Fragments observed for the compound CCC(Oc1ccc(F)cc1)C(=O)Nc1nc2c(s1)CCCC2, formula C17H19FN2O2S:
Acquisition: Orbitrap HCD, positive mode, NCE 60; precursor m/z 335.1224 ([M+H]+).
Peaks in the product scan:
```
125.039  11.5 (C7H6FO+)
126.024  8.8 (C5H6N2S+)
154.055  35.5 (C7H10N2S+)
155.063  27.5 (C7H11N2S+)
167.063  5.9 (C8H11N2S+)
181.043  100.0 (C8H9N2OS+)
195.095  48.7 (C10H15N2S+)
209.074  22.2 (C10H13N2OS+)
```
